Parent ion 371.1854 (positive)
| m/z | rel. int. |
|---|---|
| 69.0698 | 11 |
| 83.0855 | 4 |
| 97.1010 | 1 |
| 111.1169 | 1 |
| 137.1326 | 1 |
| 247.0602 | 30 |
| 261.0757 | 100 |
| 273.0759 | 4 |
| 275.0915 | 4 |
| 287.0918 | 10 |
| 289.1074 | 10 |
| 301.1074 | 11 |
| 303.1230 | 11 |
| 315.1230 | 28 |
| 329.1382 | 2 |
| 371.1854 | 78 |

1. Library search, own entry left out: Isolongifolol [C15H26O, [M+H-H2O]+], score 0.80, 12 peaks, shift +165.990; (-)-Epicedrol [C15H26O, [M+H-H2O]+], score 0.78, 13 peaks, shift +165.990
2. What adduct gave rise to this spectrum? [M+H]+
3. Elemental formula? C22H26O5
4. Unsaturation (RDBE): 10
5. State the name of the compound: Furaquinocin C
6. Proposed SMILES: COC1=C(C)C(=O)c2c(cc(O)c3c2OC(C)C3(C)CCC=C(C)C)C1=O
7. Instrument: Orbitrap ID-X
8. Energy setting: NCE 20%
